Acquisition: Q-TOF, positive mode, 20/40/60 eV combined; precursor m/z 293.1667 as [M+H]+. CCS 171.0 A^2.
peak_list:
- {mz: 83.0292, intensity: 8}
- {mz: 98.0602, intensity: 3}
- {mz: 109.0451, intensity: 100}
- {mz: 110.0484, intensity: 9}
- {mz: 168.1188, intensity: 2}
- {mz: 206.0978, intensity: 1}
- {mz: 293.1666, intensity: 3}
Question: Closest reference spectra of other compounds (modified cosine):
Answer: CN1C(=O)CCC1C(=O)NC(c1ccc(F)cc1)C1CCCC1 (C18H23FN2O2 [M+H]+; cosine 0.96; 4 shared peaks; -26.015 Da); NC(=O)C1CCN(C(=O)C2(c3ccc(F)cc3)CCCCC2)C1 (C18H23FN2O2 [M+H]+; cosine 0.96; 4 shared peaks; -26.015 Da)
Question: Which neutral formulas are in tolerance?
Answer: C16H21FN2O2 (+2.5 ppm), C14H26FO3P (-3.2 ppm), C15H26ClFO2 (-3.8 ppm), C11H22ClFN6 (+5.4 ppm), C9H18F2N8O (+7.7 ppm); 15 CHNOPSFCl formulas within 10 ppm
Question: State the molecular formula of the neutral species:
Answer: C16H21FN2O2
Question: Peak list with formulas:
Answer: 109.0451 C7H6F+; 98.0602 C5H8NO+
Question: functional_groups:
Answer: amide; lactam; benzene ring; aryl fluoride
Question: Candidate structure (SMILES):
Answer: CC(C)N(Cc1ccc(F)cc1)C(=O)C1CCCC(=O)N1
